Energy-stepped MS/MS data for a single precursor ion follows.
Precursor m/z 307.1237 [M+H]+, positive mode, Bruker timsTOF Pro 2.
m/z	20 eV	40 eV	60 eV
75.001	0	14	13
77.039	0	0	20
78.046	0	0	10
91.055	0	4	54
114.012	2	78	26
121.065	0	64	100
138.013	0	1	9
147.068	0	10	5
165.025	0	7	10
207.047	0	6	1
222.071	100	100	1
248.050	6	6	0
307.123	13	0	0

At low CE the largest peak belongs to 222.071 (C10H12N3OS+); by high CE, 121.065 (C8H9O+) is largest.
{"fragments": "222.071 C10H12N3OS+; 121.065 C8H9O+; 114.012 C3H4N3S+; 91.055 C7H7+; 77.039 C6H5+", "formula": "C14H18N4O2S", "smiles": "s1c(Cc2cccc(OC)c2)nnc1NC(=O)NC(C)C"}
